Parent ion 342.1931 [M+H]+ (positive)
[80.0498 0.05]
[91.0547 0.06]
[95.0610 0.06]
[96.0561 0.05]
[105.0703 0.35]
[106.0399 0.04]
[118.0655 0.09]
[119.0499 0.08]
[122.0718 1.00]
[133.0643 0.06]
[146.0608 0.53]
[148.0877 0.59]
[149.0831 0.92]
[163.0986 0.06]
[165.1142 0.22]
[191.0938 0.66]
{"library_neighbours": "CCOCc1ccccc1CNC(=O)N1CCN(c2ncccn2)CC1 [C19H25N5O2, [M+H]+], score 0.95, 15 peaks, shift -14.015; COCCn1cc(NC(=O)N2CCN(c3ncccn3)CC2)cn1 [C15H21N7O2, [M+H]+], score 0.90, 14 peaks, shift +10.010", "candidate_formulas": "C15H32FNO2S2 (-0.1 ppm), C13H26F3N5S (-0.8 ppm), C18H23N5O2 (+1.9 ppm), C13H24ClN9 (+4.4 ppm), C15H27N5O2S (-8.0 ppm); 33 CHNOPSFCl formulas within 10 ppm", "formula": "C18H23N5O2", "fragments": "191.0938 C9H11N4O+, 165.1142 C8H13N4+, 149.0831 C7H9N4+, 148.0877 C8H10N3+, 146.0608 C9H8NO+, 122.0718 C6H8N3+, 118.0655 C8H8N+, 105.0703 C8H9+", "groups": "methoxy, urea, benzene ring, piperazine, pyrimidine", "smiles": "COCc1ccccc1CNC(=O)N1CCN(c2ncccn2)CC1", "name": "N-{[2-(methoxymethyl)phenyl]methyl}-4-(pyrimidin-2-yl)piperazine-1-carboxamide", "instrument": "Bruker timsTOF Pro 2", "collision_energy": "40 eV", "ccs": "182.5"}
